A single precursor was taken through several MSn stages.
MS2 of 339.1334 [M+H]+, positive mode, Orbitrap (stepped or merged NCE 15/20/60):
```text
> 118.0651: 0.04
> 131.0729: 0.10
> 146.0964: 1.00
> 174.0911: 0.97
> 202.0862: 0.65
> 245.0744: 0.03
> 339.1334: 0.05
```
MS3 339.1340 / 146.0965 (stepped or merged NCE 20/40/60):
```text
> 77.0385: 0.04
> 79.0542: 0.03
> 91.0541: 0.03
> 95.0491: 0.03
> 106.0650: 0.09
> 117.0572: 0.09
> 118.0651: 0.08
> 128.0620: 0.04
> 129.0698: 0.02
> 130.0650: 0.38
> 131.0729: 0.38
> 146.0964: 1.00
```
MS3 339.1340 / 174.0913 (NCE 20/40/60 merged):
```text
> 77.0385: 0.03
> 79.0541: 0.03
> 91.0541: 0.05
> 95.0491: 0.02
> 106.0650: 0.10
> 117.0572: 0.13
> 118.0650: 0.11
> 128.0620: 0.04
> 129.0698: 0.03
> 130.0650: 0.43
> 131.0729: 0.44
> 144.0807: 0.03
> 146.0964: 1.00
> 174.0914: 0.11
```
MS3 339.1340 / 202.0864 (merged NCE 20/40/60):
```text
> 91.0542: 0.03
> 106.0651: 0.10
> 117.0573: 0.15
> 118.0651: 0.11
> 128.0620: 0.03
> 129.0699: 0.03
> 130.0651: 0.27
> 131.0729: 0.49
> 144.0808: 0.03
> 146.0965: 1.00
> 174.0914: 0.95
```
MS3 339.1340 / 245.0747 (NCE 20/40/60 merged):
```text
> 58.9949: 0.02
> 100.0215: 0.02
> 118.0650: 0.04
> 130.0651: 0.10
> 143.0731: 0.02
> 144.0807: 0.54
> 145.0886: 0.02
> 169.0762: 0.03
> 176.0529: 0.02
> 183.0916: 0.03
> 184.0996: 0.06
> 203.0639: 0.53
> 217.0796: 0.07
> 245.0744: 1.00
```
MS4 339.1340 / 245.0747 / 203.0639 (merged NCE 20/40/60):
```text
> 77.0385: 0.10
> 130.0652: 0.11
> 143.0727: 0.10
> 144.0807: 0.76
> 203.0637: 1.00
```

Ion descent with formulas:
C19H19N2O4+, minus C9H7NO4 gives C10H12N+
C19H19N2O4+, minus C8H7NO3 gives C11H12NO+
C19H19N2O4+, minus C7H7NO2 gives C12H12NO2+
{"formula": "C19H18N2O4", "smiles": "CC1(C)C(=O)N(CC(=O)Nc2ccc3c(c2)OCO3)c2ccccc21", "name": "N-(2H-1,3-BENZODIOXOL-5-YL)-2-(3,3-DIMETHYL-2-OXO-2,3-DIHYDRO-1H-INDOL-1-YL)ACETAMIDE"}
